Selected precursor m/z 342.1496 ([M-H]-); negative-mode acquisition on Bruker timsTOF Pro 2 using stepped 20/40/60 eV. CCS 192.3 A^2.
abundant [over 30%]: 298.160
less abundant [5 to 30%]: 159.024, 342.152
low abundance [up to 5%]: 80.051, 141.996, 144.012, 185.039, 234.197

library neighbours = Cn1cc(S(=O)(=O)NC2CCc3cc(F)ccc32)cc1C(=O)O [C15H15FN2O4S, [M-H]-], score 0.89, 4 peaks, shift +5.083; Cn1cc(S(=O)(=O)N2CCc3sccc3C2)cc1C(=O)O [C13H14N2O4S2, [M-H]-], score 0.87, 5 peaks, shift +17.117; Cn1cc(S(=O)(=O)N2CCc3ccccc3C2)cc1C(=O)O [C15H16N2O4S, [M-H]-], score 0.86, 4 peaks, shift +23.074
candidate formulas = C15H25N3O4S (+0.9 ppm), C17H26ClNO4 (+5.4 ppm), C15H25F4NOS (-7.1 ppm); 50 CHNOPSFCl formulas within 10 ppm
formula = C15H25N3O4S
neutral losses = CO2 (carbon dioxide) to 298.160
smiles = CCCCN1CCC(NS(=O)(=O)c2cc(C(=O)O)n(C)c2)CC1
name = 4-[(1-butylpiperidin-4-yl)sulfamoyl]-1-methyl-1H-pyrrole-2-carboxylic acid
